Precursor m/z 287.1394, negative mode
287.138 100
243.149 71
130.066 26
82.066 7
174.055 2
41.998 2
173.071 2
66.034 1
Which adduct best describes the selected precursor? [M-H]-
Determine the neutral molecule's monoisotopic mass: 288.1474
Candidate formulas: C12H24F3O2P (+0.3 ppm), C16H20N2O3 (-2.5 ppm), C9H17FN8O2 (+2.9 ppm), C7H22FN6O3P (-2.9 ppm); 12 CHNOPSFCl formulas within 5 ppm
Empirical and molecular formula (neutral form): C16H20N2O3
Label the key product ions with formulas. 243.149 C15H19N2O-, 130.066 C9H8N-, 82.066 C5H8N-
Resolved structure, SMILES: CC(C)CC(NC(=O)c1ccc2ccn(C)c2c1)C(=O)O
Instrument: Orbitrap ID-X
Which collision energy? NCE 20/30/60 merged
